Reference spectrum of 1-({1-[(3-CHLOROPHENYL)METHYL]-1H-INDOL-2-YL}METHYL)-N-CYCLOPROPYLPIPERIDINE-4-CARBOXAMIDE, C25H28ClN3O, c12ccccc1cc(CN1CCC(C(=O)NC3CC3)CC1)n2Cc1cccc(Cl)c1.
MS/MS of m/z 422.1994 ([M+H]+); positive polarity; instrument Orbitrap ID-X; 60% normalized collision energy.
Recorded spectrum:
125.0149; 0.092 = C7H6Cl+ / 217.0885; 0.032 = C16H11N+ / 218.0962; 1.000 = C16H12N+ / 219.1039; 0.414 = C16H13N+ / 252.0569; 0.030 = C16H11ClN+ / 254.0728; 0.044 = C16H13ClN+
